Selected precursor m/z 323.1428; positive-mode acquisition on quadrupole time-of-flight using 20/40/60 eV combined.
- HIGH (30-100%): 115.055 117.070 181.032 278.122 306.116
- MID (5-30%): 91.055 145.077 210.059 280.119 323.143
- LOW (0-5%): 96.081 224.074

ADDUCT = [M+H]+
FORMULA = C16H22N2O3S
SMILES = c1c(S(=O)(=O)N2CC(C(N)=O)CCC2C)ccc2c1CCC2
